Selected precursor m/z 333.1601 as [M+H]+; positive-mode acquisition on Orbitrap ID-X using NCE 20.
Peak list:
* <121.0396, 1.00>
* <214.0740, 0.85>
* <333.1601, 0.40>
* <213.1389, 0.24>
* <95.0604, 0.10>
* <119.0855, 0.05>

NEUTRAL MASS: 332.1525
CANDIDATE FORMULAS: C14H25F4O2P (0.0 ppm), C15H25ClF4O (-0.5 ppm), C21H20N2O2 (+1.0 ppm), C10H23ClF2N6O2 (-3.3 ppm), C11H26FN2O6P (+4.7 ppm); 26 CHNOPSFCl formulas within 5 ppm
FORMULA: C21H20N2O2
FRAGMENTS: 214.0740 C12H10N2O2+; 121.0396 C6H5N2O+; 119.0855 C9H11+; 95.0604 C5H7N2+
NAME: Ly93
SMILES: CCc1ccccc1COc1ccccc1C(=O)Nc1cccnc1
